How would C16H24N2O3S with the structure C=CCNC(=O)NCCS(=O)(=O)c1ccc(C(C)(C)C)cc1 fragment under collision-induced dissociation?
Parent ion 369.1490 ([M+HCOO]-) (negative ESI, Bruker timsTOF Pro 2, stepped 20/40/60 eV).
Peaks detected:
<peaks>
(78.9859, 0.108) "CH3O2S-";
(99.0570, 0.302) "C4H7N2O-";
(111.0567, 0.041) "C5H7N2O-";
(149.0954, 0.024);
(179.0193, 0.033);
(180.0274, 0.026);
(188.0126, 0.053);
(190.0129, 0.047);
(197.0643, 0.495) "C10H13O2S-";
(202.0111, 0.024);
(211.0804, 1.000) "C11H15O2S-";
(252.0159, 0.073);
(311.1261, 0.056);
(369.1475, 0.097)
</peaks>
